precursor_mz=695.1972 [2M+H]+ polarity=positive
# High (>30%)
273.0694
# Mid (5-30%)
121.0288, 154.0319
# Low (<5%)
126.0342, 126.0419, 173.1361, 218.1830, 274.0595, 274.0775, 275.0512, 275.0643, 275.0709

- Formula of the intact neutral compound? C16H17N3O4S
- Compound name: 2-({4-[2-(propan-2-yl)-1,3-thiazole-5-amido]phenyl}formamido)acetic acid
- Assigned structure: CC(C)c1ncc(C(=O)Nc2ccc(C(=O)NCC(=O)O)cc2)s1
- Instrument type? Bruker timsTOF Pro 2
- Energy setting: 60 eV
- CCS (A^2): 267.7
